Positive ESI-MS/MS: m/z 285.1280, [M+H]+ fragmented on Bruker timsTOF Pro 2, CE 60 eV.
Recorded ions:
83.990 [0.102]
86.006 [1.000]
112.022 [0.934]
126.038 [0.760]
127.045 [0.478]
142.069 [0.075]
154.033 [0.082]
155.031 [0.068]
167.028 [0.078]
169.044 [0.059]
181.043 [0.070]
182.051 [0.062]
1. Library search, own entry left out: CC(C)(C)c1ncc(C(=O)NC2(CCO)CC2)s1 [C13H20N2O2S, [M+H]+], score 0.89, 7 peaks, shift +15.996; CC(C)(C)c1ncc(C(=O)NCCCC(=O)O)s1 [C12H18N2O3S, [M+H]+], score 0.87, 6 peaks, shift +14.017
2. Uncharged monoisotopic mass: 284.1195
3. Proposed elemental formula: C13H20N2O3S
4. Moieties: amide, alcohol, thiazole
5. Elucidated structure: CC(C)(C)c1ncc(C(=O)NCC2(CO)COC2)s1
